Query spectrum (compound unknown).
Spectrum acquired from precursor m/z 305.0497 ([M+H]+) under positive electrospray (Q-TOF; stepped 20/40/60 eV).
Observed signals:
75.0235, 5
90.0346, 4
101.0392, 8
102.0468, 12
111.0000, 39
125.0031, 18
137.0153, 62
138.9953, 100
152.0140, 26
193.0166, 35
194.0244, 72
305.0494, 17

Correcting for [M+H]+, the parent compound comes out at 305.0497 - 1.0073 = 304.0424 Da.
Taking C15H10ClFN2O2 from the 69 candidates at 10 ppm (+3.1 ppm error, RDBE 11).
Reading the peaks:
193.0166 C9H6ClN2O+, loss of C6H5FO
111.0000 C6H4Cl+, loss of C9H7FN2O2
The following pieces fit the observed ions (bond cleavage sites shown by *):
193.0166 *Cc1nnc(-c2ccc(Cl)cc2)o1
111.0000 *c1ccc(Cl)cc1
Name: 2-(4-chlorophenyl)-5-[(2-fluorophenoxy)methyl]-1,3,4-oxadiazole; Formula: C15H10ClFN2O2; SMILES: Fc1ccccc1OCc1nnc(-c2ccc(Cl)cc2)o1
